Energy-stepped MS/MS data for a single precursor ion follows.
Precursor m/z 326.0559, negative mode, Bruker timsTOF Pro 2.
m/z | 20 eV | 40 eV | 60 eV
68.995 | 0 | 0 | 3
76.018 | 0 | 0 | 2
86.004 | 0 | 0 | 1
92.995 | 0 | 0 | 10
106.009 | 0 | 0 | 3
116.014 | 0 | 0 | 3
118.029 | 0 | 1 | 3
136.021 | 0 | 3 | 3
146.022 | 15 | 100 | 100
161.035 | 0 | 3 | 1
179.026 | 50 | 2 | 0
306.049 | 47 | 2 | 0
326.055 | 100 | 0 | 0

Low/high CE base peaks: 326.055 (C14H8F4N3O2-) / 146.022 (C6H3F3N-).
- Precursor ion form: [M-H]-
- Can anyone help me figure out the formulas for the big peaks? 306.049 C14H7F3N3O2-; 179.026 C8H4FN2O2-; 146.022 C6H3F3N-
- Molecular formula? C14H9F4N3O2
- Molecule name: N-(4-carbamoyl-2-fluorophenyl)-2-(trifluoromethyl)pyridine-3-carboxamide
- Can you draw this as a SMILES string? NC(=O)c1ccc(NC(=O)c2cccnc2C(F)(F)F)c(F)c1
